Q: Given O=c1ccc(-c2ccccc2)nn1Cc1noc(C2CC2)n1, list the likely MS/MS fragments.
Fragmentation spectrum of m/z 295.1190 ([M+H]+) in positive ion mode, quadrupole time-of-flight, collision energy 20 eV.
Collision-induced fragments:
"115.055","7"  "130.065","4"  "158.060","20"  "173.071","3"  "182.072","3"  "185.071","13"  "199.099","38"  "201.066","4"
"227.093","12"  "249.114","5"  "267.125","100"  "295.119","11"
